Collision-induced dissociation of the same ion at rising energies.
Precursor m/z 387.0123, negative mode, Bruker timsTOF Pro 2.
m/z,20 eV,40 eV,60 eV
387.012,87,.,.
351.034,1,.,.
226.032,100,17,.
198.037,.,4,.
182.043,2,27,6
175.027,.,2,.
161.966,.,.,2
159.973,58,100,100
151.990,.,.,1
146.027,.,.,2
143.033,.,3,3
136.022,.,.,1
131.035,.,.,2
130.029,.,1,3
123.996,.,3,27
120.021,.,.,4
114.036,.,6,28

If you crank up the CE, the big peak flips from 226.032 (C10H6F2NO3-) to 159.973 (C6H4Cl2N-).
Adduct	[M-H]-
Fragments	226.032 C10H6F2NO3-, 182.043 C9H6F2NO-, 159.973 C6H4Cl2N-, 123.996 C6H3ClN-
Formula	C16H12Cl2F2N2O3
Smiles	O=C(CNC(=O)c1ccc(OC(F)F)cc1)Nc1cc(Cl)ccc1Cl
